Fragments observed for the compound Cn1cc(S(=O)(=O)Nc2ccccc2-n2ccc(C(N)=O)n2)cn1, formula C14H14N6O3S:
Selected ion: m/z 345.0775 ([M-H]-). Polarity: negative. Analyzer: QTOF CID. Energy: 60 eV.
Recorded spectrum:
S (above 30% of base peak)	81.046 [C4H5N2-]
M (5-30%)	117.045; 145.007 [C4H5N2O2S-]; 156.056; 199.062 [C10H7N4O-]
W (below 5%)	155.048; 168.057 [C10H6N3-]
CCS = 179.1
